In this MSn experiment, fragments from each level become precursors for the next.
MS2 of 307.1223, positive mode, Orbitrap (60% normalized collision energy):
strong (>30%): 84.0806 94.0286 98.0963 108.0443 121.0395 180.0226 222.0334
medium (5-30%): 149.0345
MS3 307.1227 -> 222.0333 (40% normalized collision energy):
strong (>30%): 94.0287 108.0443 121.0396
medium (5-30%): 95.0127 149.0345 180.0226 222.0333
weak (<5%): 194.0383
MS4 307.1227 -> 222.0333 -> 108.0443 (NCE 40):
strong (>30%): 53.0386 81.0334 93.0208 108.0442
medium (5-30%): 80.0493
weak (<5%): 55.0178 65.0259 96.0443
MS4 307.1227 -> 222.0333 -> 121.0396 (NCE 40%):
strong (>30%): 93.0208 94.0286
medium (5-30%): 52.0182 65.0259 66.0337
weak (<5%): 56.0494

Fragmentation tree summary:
C14H19N4O2S+ -(C5H11N)-> C9H8N3O2S+
Q: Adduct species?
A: [M+H]+
Q: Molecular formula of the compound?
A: C14H18N4O2S
Q: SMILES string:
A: Cn1c(SCC(=O)N2CCCCC2)nnc1-c1ccco1
Q: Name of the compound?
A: 5-(2-furyl)-4-methyl-4H-1,2,4-triazol-3-yl 2-oxo-2-(1-piperidinyl)ethyl sulfide
